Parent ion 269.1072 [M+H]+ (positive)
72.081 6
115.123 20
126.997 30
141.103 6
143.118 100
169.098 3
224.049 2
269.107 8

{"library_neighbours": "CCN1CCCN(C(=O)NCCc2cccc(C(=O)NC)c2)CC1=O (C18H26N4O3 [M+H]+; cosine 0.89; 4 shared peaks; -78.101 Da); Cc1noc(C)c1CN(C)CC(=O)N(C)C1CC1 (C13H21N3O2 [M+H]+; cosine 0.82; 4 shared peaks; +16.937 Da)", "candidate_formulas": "C11H16N4O2S (+2.0 ppm), C8H17FN4O3S (-2.3 ppm), C10H18ClFN2O3 (+3.5 ppm), C9H18FN2O4P (+4.1 ppm), C18H17Cl (-7.3 ppm); 21 CHNOPSFCl formulas within 10 ppm", "formula": "C11H16N4O2S", "precursor_ion": "C11H17N4O2S+", "smiles": "O=C1CN(C(=O)Nc2nccs2)CCCN1CC", "name": "4-ethyl-3-oxo-N-(1,3-thiazol-2-yl)-1,4-diazepane-1-carboxamide", "instrument": "Bruker timsTOF Pro 2", "collision_energy": "20 eV", "ccs": "154.9"}
